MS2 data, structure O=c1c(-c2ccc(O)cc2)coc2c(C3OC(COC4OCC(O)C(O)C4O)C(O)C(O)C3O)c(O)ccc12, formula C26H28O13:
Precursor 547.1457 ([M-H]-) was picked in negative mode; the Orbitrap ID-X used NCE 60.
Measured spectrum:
- small (0-5%): 307.0605 [C18H11O5-]
- medium (5-30%): 277.0500 [C17H9O4-], 295.0605 [C17H11O5-]
- large (30-100%): 267.0654 [C16H11O4-]
